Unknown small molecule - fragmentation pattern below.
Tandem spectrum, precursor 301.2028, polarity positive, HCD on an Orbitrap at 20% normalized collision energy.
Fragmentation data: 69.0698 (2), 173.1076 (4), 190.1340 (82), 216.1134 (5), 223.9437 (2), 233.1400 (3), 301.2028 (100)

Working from [M+H]+: M = 301.2028 - 1.0073 = 300.1955 Da.
Formula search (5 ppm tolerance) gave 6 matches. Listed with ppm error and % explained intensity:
C9H26ClFN8 +0.7 ppm, 5%
C17H24N4O +1.7 ppm, 98%
C17H32S2 +3.3 ppm, 5%
Fragment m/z 190.1340 (C11H16N3+) is derivable from C17H24N4O only; C17H32S2 lacks the atoms for it.
Selected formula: C17H24N4O (error +1.7 ppm, RDBE 8).
Interpretation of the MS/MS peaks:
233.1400 C12H17N4O+, loss of C5H8
216.1134 C12H14N3O+, loss of C5H11N
190.1340 C11H16N3+, loss of C6H9NO
173.1076 C11H13N2+, loss of C6H12N2O
Proposed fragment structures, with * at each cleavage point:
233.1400 *NC(=O)N1Cc2cccnc2N2CCCC2C1
216.1134 *C(=O)N1Cc2cccnc2N2CCCC2C1
190.1340 *N1Cc2cccnc2N2CCCC2C1
173.1076 *Cc1cccnc1N1CCCC1C*
Our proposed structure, CC(NC(=O)N1Cc2cccnc2N2CCCC2C1)C1CC1, matches the formula C17H24N4O.
A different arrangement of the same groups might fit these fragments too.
